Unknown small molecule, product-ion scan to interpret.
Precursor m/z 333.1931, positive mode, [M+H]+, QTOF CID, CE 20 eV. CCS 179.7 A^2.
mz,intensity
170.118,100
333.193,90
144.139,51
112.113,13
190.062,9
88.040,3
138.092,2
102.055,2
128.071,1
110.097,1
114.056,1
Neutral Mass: 332.1848
Fragments: 170.118 C9H16NO2+; 144.139 C8H18NO+; 112.113 C7H14N+
Formula: C17H24N4O3
Rdbe: 8
Smiles: COCC1(C)CCN(C(=O)Nc2cn(C)nc2-c2ccco2)CC1
